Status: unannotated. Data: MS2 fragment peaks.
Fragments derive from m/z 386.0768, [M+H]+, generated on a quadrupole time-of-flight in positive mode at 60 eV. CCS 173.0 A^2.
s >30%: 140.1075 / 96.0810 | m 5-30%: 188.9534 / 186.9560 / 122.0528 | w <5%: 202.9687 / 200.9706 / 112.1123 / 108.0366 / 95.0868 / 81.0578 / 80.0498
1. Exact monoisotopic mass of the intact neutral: 385.0689
2. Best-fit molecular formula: C17H21BrFNO3
3. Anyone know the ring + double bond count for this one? 7
4. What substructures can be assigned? carboxylic acid, amide, benzene ring, piperidine, aryl fluoride, aryl bromide
5. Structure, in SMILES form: O=C(O)CCC1CCCN(C(=O)CCc2ccc(Br)cc2F)C1
6. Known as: 3-{1-[3-(4-bromo-2-fluorophenyl)propanoyl]piperidin-3-yl}propanoic acid
